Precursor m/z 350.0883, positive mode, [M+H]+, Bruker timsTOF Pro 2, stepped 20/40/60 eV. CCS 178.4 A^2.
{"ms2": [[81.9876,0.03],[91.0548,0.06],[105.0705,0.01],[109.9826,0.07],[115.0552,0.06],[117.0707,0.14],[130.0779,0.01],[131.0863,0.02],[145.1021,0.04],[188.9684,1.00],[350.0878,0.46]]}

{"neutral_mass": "349.0806", "precursor_ion": "C17H20NO3S2+", "fragments": "188.9684 C6H5O3S2+, 145.1021 C11H13+, 117.0707 C9H9+, 115.0552 C9H7+, 109.9826 C5H2OS+, 91.0548 C7H7+", "diagnostic_ions": "91.0548 = benzyl/tropylium", "formula": "C17H19NO3S2", "rdbe": "9", "groups": "amide, benzene ring, thiophene", "smiles": "CS(=O)(=O)c1cc(C(=O)NCCC2CCc3ccccc32)cs1"}
